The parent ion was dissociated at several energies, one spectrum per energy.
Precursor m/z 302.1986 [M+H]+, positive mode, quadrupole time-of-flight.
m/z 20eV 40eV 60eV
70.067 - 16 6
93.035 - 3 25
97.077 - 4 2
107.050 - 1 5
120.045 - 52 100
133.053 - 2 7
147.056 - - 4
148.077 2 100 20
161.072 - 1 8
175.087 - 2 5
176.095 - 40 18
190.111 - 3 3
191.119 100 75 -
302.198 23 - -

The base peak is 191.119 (C11H15N2O+) when the collision energy is low and 120.045 (C7H6NO+) when it is high.
formula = C16H23N5O
smiles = CCc1nnc(CN2CCN(c3ccc(O)cc3)CC2)n1C
